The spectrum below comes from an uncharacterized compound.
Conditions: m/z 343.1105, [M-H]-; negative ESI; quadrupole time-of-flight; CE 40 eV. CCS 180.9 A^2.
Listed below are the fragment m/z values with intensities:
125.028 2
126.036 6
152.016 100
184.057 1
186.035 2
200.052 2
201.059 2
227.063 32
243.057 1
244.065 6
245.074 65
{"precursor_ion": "C18H16FN2O4-", "fragments": "245.074 C13H10FN2O2-; 244.065 C13H9FN2O2-; 227.063 C13H8FN2O-; 152.016 C7H3FNO2-; 126.036 C6H5FNO-", "formula": "C18H17FN2O4", "rdbe": "11", "groups": "carboxylic acid; amide; benzene ring; pyridine; aryl fluoride", "smiles": "Cc1ncc(C(=O)O)cc1C(=O)Nc1cc(F)ccc1OCC1CC1"}
